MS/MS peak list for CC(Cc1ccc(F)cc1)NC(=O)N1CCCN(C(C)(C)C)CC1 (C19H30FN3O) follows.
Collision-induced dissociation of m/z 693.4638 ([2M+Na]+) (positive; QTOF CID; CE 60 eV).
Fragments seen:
strong (>30%): 179.152 [C9H20N2Na+]
medium (5-30%): 274.119 202.066 [C12H9FNO+] 180.149 [C10H18N3+]
weak (<5%): 165.104
Collision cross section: 258.3
